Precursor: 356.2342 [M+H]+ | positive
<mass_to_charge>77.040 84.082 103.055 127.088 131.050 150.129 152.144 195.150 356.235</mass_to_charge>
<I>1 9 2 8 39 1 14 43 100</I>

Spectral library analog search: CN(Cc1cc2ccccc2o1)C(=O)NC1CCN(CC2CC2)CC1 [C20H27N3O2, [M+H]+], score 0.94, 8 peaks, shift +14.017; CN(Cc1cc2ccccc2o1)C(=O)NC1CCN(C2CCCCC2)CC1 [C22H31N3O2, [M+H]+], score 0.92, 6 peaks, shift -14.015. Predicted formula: C21H29N3O2. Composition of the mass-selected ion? C21H30N3O2+. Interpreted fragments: 195.150 C11H19N2O+, 152.144 C10H18N+, 131.050 C9H7O+. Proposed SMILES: CN(Cc1cc2ccccc2o1)C(=O)NC1CCN(C2CCCC2)CC1. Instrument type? Bruker timsTOF Pro 2. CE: stepped 20/40/60 eV. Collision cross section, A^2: 187.9.
